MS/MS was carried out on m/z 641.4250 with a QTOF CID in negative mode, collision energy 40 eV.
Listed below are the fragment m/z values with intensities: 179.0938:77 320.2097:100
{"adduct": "[2M-H]-", "formula": "C16H27N5O2", "precursor_ion": "C32H53N10O4-", "fragments": "320.2097 C16H26N5O2-, 179.0938 C8H11N4O-", "rdbe": "6", "groups": "urea, pyrrolidine", "smiles": "CC(C)(C)c1nc(CNC(=O)N2CCC3(CCOCC3)C2)n[nH]1"}
